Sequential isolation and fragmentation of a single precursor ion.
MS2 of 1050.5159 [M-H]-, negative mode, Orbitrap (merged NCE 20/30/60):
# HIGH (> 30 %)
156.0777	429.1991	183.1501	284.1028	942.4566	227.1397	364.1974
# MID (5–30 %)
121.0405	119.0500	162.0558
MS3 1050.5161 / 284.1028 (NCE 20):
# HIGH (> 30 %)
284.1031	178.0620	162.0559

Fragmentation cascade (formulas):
C52H68N13O11-, minus C37H54N10O8 gives C15H14N3O3-
Question: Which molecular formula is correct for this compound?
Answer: C52H69N13O11
Question: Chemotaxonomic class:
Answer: Organic acids and derivatives > Carboxylic acids and derivatives > Amino acids, peptides, and analogues
Question: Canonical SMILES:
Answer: CCC(C)C(NC(=O)C1CCCN1C(=O)C(Cc1cnc[nH]1)NC(=O)C(CCCCNC(=O)C(CCCN=C(N)N)NC(=O)OCc1ccccc1)NC(=O)C(Cc1ccc(O)cc1)NC(=O)c1cccnc1)C(=O)O
